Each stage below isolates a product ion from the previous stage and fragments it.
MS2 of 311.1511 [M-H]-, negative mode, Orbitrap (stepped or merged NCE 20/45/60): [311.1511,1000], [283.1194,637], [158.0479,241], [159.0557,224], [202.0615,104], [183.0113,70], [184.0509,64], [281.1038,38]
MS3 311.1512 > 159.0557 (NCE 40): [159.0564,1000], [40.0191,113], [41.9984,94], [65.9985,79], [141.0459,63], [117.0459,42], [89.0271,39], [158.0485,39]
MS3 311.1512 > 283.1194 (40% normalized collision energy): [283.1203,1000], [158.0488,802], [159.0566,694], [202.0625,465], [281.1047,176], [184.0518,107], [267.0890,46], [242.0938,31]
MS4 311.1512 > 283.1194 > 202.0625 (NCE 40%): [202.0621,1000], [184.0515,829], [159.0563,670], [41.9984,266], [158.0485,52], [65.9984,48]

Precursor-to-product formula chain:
C17H19N4O2- -(C8H12N2O)-> C9H7N2O-
C17H19N4O2- -(C2H4)-> C15H15N4O2- -(C5H7N)-> C10H8N3O2-
{"formula": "C17H20N4O2", "smiles": "Cc1nc2cc(C(=O)NC3CCNC34CCC4)ccc2c(=O)[nH]1"}
